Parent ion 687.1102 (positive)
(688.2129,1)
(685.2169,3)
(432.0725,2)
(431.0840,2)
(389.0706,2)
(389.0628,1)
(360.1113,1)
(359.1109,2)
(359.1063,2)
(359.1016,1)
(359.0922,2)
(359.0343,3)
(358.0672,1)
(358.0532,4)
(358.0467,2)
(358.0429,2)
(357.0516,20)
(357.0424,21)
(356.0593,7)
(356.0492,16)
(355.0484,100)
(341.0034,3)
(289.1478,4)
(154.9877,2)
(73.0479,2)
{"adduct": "[2M+Na]+", "formula": "C13H17ClN2O4S", "smiles": "CS(=O)(=O)N1CCCN(C(=O)c2ccc(O)c(Cl)c2)CC1", "name": "2-chloro-4-(4-methanesulfonyl-1,4-diazepane-1-carbonyl)phenol", "instrument": "Bruker timsTOF Pro 2", "collision_energy": "20/40/60 eV combined", "ccs": "241.9"}
